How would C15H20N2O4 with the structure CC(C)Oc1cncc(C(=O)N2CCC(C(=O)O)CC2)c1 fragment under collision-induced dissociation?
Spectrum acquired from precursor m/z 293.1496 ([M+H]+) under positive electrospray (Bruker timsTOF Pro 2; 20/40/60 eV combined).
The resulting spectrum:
293.1502:38 C15H21N2O4+
251.1033:100 C12H15N2O4+
128.0711:7 C6H10NO2+
124.0398:66 C6H6NO2+
122.0240:5 C6H4NO2+
96.0448:16 C5H6NO+
94.0293:4 C5H4NO+
82.0656:6 C5H8N+
CCS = 175.1
